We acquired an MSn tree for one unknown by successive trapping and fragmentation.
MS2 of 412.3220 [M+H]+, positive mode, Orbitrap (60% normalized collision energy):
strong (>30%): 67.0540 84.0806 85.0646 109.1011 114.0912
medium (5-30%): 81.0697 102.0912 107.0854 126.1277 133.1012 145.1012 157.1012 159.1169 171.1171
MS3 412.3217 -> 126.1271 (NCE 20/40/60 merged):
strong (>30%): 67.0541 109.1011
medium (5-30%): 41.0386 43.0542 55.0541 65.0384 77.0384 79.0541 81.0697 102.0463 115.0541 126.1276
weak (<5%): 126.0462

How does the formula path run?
C27H42NO2+ -(C19H26O2)-> C8H16N+
Formula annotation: C27H41NO2. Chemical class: Lipids and lipid-like molecules > Steroids and steroid derivatives. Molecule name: Cyclopamine. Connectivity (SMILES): CC1=C2CC3C(CC=C4CC(O)CCC43C)C2CCC12OC1CC(C)CNC1C2C.
